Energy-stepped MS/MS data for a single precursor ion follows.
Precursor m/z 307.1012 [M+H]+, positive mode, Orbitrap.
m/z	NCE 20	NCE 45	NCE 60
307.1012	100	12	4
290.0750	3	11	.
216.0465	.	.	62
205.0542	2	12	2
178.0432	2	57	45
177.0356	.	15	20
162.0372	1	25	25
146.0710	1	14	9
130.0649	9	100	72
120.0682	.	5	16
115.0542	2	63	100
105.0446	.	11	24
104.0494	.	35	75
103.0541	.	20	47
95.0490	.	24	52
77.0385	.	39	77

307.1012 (C17H15N4S+) rules the low-energy spectrum, and 115.0542 (C9H7+) rules the high-energy one.
fragments: 290.0750 C17H12N3S+; 216.0465 C10H8N4S+; 205.0542 C9H9N4S+; 178.0432 C8H8N3S+; 177.0356 C8H7N3S+; 162.0372 C9H8NS+; 146.0710 C8H8N3+; 130.0649 C9H8N+
formula: C17H14N4S
smiles: C1=C(c2ccccc2)Sc2nnc(-c3ccccc3)n2NC1
